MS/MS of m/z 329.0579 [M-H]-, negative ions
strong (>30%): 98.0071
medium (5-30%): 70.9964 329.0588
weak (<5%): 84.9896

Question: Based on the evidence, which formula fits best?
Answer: C14H13F3N2O2S
Question: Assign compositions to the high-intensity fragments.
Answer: 98.0071 C4H4NS-
Question: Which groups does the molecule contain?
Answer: amide, benzene ring, thiazole, trifluoromethyl
Question: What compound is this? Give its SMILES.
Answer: Cc1ncsc1C(=O)NCCc1ccc(OC(F)(F)F)cc1
Question: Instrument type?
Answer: Bruker timsTOF Pro 2
Question: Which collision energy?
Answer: 20 eV
Question: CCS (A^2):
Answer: 174.0
